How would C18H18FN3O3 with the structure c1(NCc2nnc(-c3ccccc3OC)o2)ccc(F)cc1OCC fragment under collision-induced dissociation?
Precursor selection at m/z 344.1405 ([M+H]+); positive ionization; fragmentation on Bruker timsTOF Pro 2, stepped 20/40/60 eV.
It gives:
strong (>30%): 177.067 168.083 135.045 138.036
medium (5-30%): 140.051 153.059 344.141 113.040 112.056 95.029 139.043 77.039
Collision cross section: 179.2
